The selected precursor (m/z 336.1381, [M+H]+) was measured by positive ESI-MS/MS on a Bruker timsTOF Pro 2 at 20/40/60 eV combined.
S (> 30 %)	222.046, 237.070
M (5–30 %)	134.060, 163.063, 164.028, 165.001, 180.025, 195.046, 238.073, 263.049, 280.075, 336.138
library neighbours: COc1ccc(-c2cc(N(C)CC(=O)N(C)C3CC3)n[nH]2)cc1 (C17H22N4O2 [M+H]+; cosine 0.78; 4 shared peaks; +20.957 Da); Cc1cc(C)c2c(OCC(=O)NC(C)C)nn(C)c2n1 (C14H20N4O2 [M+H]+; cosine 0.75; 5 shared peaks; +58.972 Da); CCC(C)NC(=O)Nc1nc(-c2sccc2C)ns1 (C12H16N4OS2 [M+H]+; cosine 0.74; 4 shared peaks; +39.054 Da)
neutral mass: 335.1304
formula: C16H21N3O3S
fragments: 280.075 C12H14N3O3S+, 263.049 C12H11N2O3S+, 237.070 C11H13N2O2S+, 222.046 C10H10N2O2S+, 180.025 C7H6N3OS+, 164.028 C7H6N3S+
neutral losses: C4H8 (butene) to 280.075
rdbe: 8
smiles: COc1ccc(-c2csc(NC(=O)NC(C)(C)C)n2)c(OC)c1
